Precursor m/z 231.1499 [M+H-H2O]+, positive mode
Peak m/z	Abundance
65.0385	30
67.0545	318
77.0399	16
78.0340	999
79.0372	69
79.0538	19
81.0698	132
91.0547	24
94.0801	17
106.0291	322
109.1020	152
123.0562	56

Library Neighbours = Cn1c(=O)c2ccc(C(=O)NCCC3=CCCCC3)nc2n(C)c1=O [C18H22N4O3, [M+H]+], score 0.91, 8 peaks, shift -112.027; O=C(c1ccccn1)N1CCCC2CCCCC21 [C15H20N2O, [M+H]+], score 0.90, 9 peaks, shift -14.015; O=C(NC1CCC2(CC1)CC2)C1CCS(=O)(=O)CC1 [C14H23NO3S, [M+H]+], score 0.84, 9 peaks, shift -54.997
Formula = C14H20N2O2
Fragments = 106.0291 C6H4NO+, 78.0340 C5H4N+, 67.0545 C5H7+
Smiles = O=C(NCC1(O)CCCCCC1)c1ccccn1
Instrument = Bruker timsTOF Pro 2
Collision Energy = 40 eV
Ccs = 151.3
